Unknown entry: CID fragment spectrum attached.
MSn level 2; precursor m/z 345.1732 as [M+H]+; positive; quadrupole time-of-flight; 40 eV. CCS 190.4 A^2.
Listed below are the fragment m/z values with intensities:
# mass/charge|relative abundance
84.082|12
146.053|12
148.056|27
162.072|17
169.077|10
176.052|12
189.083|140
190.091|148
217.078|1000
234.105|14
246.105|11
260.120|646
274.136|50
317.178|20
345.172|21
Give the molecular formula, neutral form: C18H21FN4O2. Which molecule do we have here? 4-[4-(3,5-dimethyl-1H-pyrazol-1-yl)-3-fluorobenzoyl]-3,3-dimethylpiperazin-2-one. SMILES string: Cc1cc(C)n(-c2ccc(C(=O)N3CCNC(=O)C3(C)C)cc2F)n1.
